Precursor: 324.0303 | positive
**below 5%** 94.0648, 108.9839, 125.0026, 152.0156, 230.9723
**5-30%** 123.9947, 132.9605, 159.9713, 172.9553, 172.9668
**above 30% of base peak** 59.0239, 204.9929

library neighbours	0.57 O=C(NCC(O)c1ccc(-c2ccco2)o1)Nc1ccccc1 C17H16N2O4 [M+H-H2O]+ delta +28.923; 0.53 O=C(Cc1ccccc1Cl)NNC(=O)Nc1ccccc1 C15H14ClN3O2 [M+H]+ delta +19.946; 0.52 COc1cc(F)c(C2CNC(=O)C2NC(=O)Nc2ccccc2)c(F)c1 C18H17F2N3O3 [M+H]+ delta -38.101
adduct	[M+H]+
formula	C14H11Cl2N3O2
fragments	204.9929 C7H7Cl2N2O+, 159.9713 C6H4Cl2N+, 59.0239 CH3N2O+
smiles	O=C(NNC(=O)c1ccc(Cl)cc1Cl)Nc1ccccc1
instrument	Orbitrap ID-X, MSn scans merged into one pseudo-MS2
collision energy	NCE 15/20/40/60 merged
